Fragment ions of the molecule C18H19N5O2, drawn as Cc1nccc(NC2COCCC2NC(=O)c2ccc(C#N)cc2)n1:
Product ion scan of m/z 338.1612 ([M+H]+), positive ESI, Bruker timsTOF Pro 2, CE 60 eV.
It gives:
75.0234: 5 C6H3+; 83.0504: 11 C5H7O+; 93.0452: 13 C5H5N2+; 94.0527: 7 C5H6N2+; 94.0661: 5 C6H8N+; 95.0612: 22 C5H7N2+; 102.0342: 100 C7H4N+; 109.0767: 11 C6H9N2+; 110.0719: 63 C5H8N3+; 122.0720: 22 C6H8N3+; 130.0316: 87; 134.0714: 4 C7H8N3+; 136.0877: 26 C7H10N3+; 160.0878: 5 C9H10N3+; 162.1030: 7 C9H12N3+; 164.0823: 7 C8H10N3O+
CCS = 189.0
